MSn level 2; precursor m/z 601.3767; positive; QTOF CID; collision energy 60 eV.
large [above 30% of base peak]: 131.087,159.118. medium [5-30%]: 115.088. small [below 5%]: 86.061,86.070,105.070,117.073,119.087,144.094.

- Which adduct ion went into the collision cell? [2M+H]+
- Which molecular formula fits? C18H24N2O2
- SMILES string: Cc1cc(C)cc(C2(C(=O)N3CCNC(=O)CC3)CCC2)c1
